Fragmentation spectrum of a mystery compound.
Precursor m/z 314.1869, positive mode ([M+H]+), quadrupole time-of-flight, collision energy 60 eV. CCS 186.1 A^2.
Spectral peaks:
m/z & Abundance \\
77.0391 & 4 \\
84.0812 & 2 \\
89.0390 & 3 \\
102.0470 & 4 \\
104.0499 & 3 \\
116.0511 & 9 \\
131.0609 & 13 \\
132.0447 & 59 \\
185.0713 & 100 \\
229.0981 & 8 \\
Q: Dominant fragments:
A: 229.0981 C13H13N2O2+, 185.0713 C11H9N2O+, 131.0609 C8H7N2+, 116.0511 C8H6N+, 104.0499 C7H6N+, 102.0470 C8H6+, 89.0390 C7H5+, 77.0391 C6H5+
Q: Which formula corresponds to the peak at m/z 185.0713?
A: C11H9N2O+
Q: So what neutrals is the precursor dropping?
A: C5H11N (piperidine) to 229.0981
Q: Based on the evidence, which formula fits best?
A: C18H23N3O2
Q: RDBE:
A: 9
Q: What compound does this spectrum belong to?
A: (1s,3s)-3-(3-{3-[(piperidin-1-yl)methyl]phenyl}-1,2,4-oxadiazol-5-yl)cyclobutan-1-ol
Q: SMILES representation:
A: OC1CC(c2nc(-c3cccc(CN4CCCCC4)c3)no2)C1
